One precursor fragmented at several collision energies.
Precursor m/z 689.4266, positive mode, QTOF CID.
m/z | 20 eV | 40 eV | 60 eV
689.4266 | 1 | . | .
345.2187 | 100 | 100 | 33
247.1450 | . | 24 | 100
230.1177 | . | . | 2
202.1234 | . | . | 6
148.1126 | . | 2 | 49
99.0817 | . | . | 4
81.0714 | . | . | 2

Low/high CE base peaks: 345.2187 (C20H29N2O3+) / 247.1450 (C14H19N2O2+).
Adduct: [2M+H]+
Fragments: 345.2187 C20H29N2O3+; 247.1450 C14H19N2O2+; 148.1126 C10H14N+
Formula: C20H28N2O3
Smiles: Cc1cc(C)c(N2CC(C(=O)NC3(C)CCOCC3)CC2=O)c(C)c1
